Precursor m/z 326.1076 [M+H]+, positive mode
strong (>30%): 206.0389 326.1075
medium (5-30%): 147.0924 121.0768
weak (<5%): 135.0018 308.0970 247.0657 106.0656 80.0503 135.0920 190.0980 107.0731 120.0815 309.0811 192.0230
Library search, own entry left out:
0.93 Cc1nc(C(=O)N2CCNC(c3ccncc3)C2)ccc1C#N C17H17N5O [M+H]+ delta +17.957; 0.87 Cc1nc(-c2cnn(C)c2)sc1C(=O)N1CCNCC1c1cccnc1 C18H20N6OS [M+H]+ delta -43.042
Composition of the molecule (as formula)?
C16H15N5OS
Which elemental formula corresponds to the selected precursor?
C16H16N5OS+
Functional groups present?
amide; secondary amine; pyridine; piperazine; thiophene; pyrimidine
Elucidated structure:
O=C(c1ncnc2ccsc12)N1CCNC(c2ccncc2)C1
Which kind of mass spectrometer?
Bruker timsTOF Pro 2
Energy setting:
20 eV
CCS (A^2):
177.7
